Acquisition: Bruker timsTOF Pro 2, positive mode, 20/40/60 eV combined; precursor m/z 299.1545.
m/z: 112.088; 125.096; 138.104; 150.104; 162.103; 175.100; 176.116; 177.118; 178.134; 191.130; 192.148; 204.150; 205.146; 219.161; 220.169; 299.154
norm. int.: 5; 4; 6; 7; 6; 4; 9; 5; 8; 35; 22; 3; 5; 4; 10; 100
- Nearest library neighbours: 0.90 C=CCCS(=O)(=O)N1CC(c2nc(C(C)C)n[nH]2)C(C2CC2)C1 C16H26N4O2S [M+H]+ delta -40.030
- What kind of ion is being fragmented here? [M+H]+
- Which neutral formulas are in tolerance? C11H16F2N8 (+2.1 ppm), C13H22N4O2S (+2.9 ppm), C10H18N8O3 (-9.9 ppm); 27 CHNOPSFCl formulas within 10 ppm
- Give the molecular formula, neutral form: C13H22N4O2S
- Assign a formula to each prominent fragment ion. 220.169 C12H20N4+, 191.130 C10H15N4+, 178.134 C10H16N3+, 150.104 C8H12N3+, 138.104 C7H12N3+
- Any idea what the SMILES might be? CC(C)c1n[nH]c(C2CN(S(C)(=O)=O)CC2C2CC2)n1
- Name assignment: rac-5-[(3R,4R)-4-cyclopropyl-1-methanesulfonylpyrrolidin-3-yl]-3-(propan-2-yl)-1H-1,2,4-triazole
